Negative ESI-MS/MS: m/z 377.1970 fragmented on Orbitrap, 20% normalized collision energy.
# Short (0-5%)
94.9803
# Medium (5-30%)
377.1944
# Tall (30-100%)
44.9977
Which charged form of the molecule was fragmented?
[M+HCOO]-
Which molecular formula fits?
C20H28O4
Fragment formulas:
44.9977 CHO2-
Degrees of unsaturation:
7
Chemical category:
Prenol lipids / Terpene lactones
Structure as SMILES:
C=C1CC23CC1CCC2C1(C)CCCC2(CO)C(=O)OC(C21)C3O
What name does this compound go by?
7beta,18-Dihydroxykaurenolide
